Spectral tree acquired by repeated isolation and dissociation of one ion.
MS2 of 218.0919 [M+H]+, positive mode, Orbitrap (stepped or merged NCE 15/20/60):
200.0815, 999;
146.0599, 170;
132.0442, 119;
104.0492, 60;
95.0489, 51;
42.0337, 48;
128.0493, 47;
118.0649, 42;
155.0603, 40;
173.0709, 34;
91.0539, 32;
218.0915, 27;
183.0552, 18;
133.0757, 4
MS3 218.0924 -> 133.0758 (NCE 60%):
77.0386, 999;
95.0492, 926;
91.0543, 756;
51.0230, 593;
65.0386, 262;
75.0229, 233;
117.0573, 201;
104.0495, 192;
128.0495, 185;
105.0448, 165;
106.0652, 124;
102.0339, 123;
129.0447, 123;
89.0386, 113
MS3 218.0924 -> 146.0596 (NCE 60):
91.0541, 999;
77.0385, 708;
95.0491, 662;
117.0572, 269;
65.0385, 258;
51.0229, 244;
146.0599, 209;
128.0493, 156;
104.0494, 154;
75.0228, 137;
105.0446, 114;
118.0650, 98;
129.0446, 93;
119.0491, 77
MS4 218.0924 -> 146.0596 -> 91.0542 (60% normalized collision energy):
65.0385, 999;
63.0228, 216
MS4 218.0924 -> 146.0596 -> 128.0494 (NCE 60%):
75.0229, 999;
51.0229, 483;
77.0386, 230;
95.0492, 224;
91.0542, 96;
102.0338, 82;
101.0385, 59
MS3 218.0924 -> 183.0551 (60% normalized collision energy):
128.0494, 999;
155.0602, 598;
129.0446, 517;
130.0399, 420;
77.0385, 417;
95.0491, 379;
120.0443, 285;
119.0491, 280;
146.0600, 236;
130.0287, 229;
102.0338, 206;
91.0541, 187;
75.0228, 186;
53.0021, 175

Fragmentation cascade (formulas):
C11H12N3O2+ -(H5NO)-> C11H7N2O+
Question: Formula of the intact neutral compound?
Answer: C11H11N3O2
Question: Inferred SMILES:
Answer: c1(Nc2cn(C)nc2C(=O)O)ccccc1
